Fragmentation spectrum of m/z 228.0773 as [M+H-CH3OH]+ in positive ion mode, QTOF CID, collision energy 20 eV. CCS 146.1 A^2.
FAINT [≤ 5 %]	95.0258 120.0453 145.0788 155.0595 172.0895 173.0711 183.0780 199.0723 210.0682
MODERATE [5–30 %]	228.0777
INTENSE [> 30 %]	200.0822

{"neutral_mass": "259.0957", "precursor_ion": "C12H10N3O2+", "neutral_losses": "CO (carbon monoxide) to 200.0822", "formula": "C13H13N3O3", "rdbe": "9", "groups": "ester; amide; methoxy; benzene ring; pyrazole", "smiles": "COC(=O)Cc1cccc(NC(=O)c2cc[nH]n2)c1", "name": "methyl 2-[3-(1H-pyrazole-3-amido)phenyl]acetate"}
